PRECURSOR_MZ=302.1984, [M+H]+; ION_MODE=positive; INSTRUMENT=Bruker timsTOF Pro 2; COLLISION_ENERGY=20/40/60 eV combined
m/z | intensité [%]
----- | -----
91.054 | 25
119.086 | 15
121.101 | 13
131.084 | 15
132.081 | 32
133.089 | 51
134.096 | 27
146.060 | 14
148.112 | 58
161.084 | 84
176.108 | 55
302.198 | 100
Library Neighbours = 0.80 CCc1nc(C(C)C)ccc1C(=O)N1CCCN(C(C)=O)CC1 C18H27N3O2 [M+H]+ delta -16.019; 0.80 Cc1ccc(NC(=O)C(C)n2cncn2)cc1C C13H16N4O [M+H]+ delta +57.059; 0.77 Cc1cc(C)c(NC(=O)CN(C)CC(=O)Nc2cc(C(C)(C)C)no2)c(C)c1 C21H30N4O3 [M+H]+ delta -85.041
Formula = C16H23N5O
Smiles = CC(C)(C)c1nnnn1CC(=O)Nc1c(C)cc(C)cc1C
Name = 2-(5-tert-butyl-1H-1,2,3,4-tetrazol-1-yl)-N-(2,4,6-trimethylphenyl)acetamide
